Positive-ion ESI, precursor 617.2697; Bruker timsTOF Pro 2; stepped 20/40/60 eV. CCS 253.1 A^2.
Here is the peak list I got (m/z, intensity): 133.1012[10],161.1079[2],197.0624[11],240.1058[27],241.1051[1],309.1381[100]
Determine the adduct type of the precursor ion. [2M+H]+
Which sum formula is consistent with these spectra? C14H20N4O2S
Major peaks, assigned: 309.1381 C14H21N4O2S+; 197.0624 C10H13O2S+; 133.1012 C10H13+
Annotation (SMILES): CC(C)(C)c1ccc(S(=O)(=O)NCCn2cnnc2)cc1
